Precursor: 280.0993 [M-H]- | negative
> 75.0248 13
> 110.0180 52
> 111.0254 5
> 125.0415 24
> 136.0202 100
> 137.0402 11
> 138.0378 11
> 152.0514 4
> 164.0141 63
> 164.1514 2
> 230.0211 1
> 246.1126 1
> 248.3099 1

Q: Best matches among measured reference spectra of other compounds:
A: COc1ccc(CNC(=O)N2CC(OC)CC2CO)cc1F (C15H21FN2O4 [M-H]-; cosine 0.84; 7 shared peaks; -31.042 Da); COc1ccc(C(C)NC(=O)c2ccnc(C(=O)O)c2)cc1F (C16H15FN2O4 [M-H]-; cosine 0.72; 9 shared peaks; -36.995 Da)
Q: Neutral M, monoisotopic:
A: 281.1063
Q: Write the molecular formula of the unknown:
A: C14H16FNO4
Q: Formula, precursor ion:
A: C14H15FNO4-
Q: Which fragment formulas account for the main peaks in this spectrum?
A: 152.0514 C8H7FNO-; 125.0415 C7H6FO-; 111.0254 C6H4FO-; 110.0180 C6H3FO-
Q: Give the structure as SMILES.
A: COc1ccc(C(C)N2CC(C(=O)O)CC2=O)cc1F
Q: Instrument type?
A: Bruker timsTOF Pro 2
Q: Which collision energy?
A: 60 eV
Q: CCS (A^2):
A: 175.3
